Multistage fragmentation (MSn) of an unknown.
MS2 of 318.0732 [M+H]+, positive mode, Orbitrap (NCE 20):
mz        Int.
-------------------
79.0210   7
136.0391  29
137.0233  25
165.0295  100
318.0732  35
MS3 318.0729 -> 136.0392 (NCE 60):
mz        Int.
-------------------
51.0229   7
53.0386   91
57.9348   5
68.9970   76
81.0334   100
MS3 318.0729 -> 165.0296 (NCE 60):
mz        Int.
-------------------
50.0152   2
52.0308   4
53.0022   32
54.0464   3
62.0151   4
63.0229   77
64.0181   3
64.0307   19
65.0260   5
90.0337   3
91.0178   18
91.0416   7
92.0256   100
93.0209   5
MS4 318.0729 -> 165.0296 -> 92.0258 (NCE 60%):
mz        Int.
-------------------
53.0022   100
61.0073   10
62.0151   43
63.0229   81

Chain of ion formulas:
C14H12N3O6+ -(C7H6N2O4)-> C7H6NO2+
C14H12N3O6+ -(C7H7NO3)-> C7H5N2O3+ -(CHN2O2)-> C6H4O+
Formula: C14H11N3O6
Report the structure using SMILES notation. O=C(NN=Cc1ccc(O)c([N+](=O)[O-])c1)c1cc(O)cc(O)c1
Proposed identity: Neuraminidase-IN-1
